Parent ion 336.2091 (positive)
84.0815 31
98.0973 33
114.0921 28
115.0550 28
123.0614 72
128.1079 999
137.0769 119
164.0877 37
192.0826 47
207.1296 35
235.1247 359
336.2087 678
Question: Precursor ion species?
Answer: [M+H]+
Question: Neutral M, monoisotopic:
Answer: 335.2009
Question: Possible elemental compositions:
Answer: C11H26FN9S (+0.7 ppm), C17H31ClFNO2 (-2.7 ppm), C18H26FN3O2 (+2.7 ppm); 21 CHNOPSFCl formulas within 10 ppm
Question: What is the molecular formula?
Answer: C18H26FN3O2
Question: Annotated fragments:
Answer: 235.1247 C13H16FN2O+; 128.1079 C7H14NO+; 123.0614 C8H8F+
Question: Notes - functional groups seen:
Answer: lactam, tertiary amine, benzene ring, piperazine, morpholine, aryl fluoride
Question: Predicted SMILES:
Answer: Cc1cc(F)ccc1C1C(=O)NCCN1CCN1CCOC(C)C1
Question: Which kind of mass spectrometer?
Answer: Bruker timsTOF Pro 2
Question: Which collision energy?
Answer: stepped 20/40/60 eV
Question: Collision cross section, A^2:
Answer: 173.5
